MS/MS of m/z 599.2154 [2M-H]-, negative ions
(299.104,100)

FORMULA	C16H16N2O4
PRECURSOR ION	C32H31N4O8-
INSTRUMENT	Bruker timsTOF Pro 2
COLLISION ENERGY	20 eV
CCS	236.6
